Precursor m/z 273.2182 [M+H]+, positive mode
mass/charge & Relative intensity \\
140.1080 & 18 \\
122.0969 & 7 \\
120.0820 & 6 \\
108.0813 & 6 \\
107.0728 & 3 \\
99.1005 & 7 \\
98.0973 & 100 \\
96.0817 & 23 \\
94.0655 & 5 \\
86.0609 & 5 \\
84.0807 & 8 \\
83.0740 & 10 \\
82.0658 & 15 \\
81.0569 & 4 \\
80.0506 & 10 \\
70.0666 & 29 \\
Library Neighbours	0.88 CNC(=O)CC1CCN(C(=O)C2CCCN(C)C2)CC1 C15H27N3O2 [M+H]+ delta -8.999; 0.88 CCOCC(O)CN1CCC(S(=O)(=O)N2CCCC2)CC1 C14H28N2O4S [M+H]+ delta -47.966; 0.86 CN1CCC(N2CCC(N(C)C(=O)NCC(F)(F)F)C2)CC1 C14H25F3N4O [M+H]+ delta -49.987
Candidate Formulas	C14H28N2O3 (+3.4 ppm), C12H25FN6 (-5.7 ppm)
Formula	C14H28N2O3
Fragments	140.1080 C8H14NO+; 98.0973 C6H12N+; 96.0817 C6H10N+; 82.0658 C5H8N+; 70.0666 C4H8N+
Diagnostic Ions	84.0807 = tetrahydropyridinium (piperidine type)
Smiles	CCOCC(O)CN1CCC(NC(=O)C(C)C)CC1
Instrument	Bruker timsTOF Pro 2
Collision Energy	60 eV
Ccs	167.4
